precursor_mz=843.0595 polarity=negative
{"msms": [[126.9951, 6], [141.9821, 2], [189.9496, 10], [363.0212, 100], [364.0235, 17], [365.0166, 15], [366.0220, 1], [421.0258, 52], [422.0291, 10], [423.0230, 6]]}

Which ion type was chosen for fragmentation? [2M-H]-
Elemental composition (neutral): C18H15ClN2O6S
Give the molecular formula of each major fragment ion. 363.0212 C16H12ClN2O4S-; 126.9951 C6H4ClO-
Please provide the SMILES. COc1ccc(NS(=O)(=O)c2ccc(OCC(=O)O)c(Cl)c2)c2ncccc12
Instrument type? Bruker timsTOF Pro 2
CE: 20/40/60 eV combined
CCS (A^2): 267.9
